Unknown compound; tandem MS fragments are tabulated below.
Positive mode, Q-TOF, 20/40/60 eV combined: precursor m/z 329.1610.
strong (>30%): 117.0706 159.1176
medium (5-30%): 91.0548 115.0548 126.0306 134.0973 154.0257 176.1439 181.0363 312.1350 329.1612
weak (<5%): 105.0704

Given [M+H]+, one obtains M = 329.1610 - 1.0073 = 328.1537 Da.
Filtering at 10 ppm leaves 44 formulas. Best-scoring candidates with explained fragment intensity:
C17H20N4O3 +0.6 ppm, 100%
C15H22F2N4S +1.2 ppm, 100%
C14H21FN4O4 -2.9 ppm, 100%
Fragment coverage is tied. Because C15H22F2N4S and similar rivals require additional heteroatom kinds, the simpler C17H20N4O3 is chosen (+0.6 ppm; RDBE 10).
Product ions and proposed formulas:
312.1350 C17H18N3O3+, loss of ammonia (H3N)
181.0363 C6H5N4O3+, loss of C11H16
176.1439 C12H18N+, loss of C5H3N3O3
159.1176 C12H15+, loss of C5H6N4O3
154.0257 C5H4N3O3+, loss of C12H17N
126.0306 C4H4N3O2+, loss of C13H17NO
117.0706 C9H9+, loss of C8H12N4O3
115.0548 C9H7+, loss of C8H14N4O3
91.0548 C7H7+, loss of C10H14N4O3; benzyl/tropylium
Portions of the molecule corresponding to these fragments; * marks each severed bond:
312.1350 *c1c(C(=O)N2CCc3ccccc3C2CCC)[nH]c(=O)[nH]c1=O
181.0363 *CN(*)C(=O)c1[nH]c(=O)[nH]c(=O)c1N
176.1439 *N1CCc2ccccc2C1CCC
159.1176 *CCc1ccccc1C(*)CCC
The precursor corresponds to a C17H20N4O3 species with structure CCCC1c2ccccc2CCN1C(=O)c1[nH]c(=O)[nH]c(=O)c1N.
